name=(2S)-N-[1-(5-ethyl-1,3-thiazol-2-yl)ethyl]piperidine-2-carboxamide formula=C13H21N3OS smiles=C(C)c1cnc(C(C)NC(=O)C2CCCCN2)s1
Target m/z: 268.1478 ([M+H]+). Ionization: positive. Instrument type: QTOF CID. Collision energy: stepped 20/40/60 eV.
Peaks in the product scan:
mz,intensity,formula
84.081,100,C5H10N+
87.026,3,
125.029,7,C6H7NS+
140.053,50,C7H10NS+
157.080,18,C7H13N2S+
268.148,13,C13H22N3OS+
CCS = 163.5
